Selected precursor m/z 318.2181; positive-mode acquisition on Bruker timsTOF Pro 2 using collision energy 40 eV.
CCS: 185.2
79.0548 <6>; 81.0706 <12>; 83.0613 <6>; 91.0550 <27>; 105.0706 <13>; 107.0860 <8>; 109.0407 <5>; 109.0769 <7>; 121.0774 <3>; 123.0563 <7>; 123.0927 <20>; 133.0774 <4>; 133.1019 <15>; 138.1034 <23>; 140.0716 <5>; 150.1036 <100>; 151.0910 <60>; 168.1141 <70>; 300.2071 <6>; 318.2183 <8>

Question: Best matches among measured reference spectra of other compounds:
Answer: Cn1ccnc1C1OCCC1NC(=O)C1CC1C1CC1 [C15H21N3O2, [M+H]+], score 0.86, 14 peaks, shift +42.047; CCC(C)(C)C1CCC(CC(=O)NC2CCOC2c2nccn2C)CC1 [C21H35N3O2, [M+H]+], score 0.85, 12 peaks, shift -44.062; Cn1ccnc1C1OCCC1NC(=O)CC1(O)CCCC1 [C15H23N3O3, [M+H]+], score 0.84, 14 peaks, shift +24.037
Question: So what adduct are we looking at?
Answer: [M+H]+
Question: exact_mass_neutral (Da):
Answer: 317.2103
Question: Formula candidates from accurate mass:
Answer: C18H27N3O2 (+1.6 ppm), C8H25F2N9O2 (+2.8 ppm), C11H24FN9O (+6.4 ppm), C15H31N3O2S (-9.1 ppm); 12 CHNOPSFCl formulas within 10 ppm
Question: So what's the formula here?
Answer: C18H27N3O2
Question: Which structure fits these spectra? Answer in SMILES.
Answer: Cn1ccnc1C1OCCC1NC(=O)C1CC1C1CCCCC1
